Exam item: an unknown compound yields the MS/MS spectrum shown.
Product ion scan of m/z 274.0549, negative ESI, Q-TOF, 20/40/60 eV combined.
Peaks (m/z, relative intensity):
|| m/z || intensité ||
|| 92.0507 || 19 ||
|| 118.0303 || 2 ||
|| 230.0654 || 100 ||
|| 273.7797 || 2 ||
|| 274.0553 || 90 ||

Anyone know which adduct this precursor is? [M-H]-. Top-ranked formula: C14H13NO3S. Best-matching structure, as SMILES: CC(C(=O)Nc1cccc(C(=O)O)c1)c1ccsc1.
